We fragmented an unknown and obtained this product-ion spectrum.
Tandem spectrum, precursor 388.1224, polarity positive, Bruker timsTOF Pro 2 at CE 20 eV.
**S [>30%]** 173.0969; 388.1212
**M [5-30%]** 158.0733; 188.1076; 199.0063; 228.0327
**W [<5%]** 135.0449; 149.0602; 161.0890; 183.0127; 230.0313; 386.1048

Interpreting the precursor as [M+H]+ gives M = 388.1224 - 1.0073, i.e. 387.1151 Da.
Taking C20H21NO5S from the 130 candidates at 10 ppm (+2.8 ppm error, RDBE 11).
Product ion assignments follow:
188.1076 C12H14NO+, loss of C8H8O4S
173.0969 C12H13O+, loss of C8H9NO4S
158.0733 C11H10O+, loss of C9H12NO4S
Rough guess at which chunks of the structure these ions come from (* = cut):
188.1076 *N1Cc2ccc(OC)cc2C2(CC2)C1
173.0969 *Cc1ccc(OC)cc1C1(C*)CC1
Formula C20H21NO5S - structure COc1ccc2c(c1)C1(CC1)CN(S(=O)(=O)c1cccc3c1OCCO3)C2.
